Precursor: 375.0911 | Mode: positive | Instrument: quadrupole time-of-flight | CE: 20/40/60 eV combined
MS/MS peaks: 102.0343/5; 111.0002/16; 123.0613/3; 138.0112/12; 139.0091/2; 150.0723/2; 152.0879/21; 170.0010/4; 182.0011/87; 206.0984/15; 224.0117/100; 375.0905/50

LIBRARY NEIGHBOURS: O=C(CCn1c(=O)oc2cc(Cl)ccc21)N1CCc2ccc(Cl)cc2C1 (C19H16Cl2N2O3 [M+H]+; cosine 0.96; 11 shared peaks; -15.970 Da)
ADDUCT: [M+H]+
CANDIDATE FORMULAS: C19H16ClFN2O3 (+1.3 ppm), C13H17ClFN6O2P (+4.0 ppm), C11H22N2O8S2 (+5.5 ppm), C18H13F3N4S (+6.7 ppm), C15H12F2N8S (-9.5 ppm); 156 CHNOPSFCl formulas within 10 ppm
FORMULA: C19H16ClFN2O3
FRAGMENTS: 224.0117 C10H7ClNO3+, 206.0984 C12H13FNO+, 152.0879 C9H11FN+, 102.0343 C7H4N+
RDBE: 12
SMILES: O=C(CCn1c(=O)oc2cc(Cl)ccc21)N1CCc2cc(F)ccc2C1
